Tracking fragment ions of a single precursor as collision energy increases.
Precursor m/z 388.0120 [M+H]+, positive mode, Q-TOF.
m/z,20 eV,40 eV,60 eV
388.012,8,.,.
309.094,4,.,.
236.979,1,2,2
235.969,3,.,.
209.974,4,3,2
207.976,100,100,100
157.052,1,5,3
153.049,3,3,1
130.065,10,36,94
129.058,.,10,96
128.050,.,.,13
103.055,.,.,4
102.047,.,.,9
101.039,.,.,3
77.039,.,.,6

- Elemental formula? C17H14BrN3OS
- Structure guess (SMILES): CCc1cc(C#N)c(NC(=O)Cc2c[nH]c3cc(Br)ccc23)s1
- Which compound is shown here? 2-(6-bromo-1H-indol-3-yl)-N-(3-cyano-5-ethylthiophen-2-yl)acetamide
